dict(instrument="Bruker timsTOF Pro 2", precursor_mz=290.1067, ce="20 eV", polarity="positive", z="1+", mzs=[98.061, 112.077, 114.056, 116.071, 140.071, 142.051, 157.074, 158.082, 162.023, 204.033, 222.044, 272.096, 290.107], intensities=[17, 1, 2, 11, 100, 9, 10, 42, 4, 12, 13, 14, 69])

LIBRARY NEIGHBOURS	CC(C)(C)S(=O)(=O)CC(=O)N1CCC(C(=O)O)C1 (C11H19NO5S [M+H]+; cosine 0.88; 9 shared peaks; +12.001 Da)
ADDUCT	[M+H]+
NEUTRAL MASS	289.0984
FORMULA	C12H19NO5S
GROUPS	carboxylic acid, amide, sulfone, pyrrolidine
SMILES	O=C(O)C1CCN(C(=O)CS(=O)(=O)C2CCCC2)C1
NAME	1-[2-(cyclopentanesulfonyl)acetyl]pyrrolidine-3-carboxylic acid
